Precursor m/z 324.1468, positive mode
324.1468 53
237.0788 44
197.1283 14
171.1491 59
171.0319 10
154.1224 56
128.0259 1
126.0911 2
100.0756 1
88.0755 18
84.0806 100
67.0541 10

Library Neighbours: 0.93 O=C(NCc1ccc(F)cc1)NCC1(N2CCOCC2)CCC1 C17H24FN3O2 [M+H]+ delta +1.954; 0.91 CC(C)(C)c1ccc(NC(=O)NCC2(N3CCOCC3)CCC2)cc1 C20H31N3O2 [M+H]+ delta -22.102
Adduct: [M+H]+
Candidate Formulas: C14H18FN5O3 (+0.5 ppm), C11H23Cl2N7 (+1.0 ppm), C16H22ClN3O2 (-1.6 ppm), C9H22ClN9S (-3.8 ppm); 17 CHNOPSFCl formulas within 5 ppm
Formula: C16H22ClN3O2
Smiles: C1CN(C2(CNC(=O)Nc3ccccc3Cl)CCC2)CCO1
Instrument: Orbitrap ID-X
Collision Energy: NCE 30
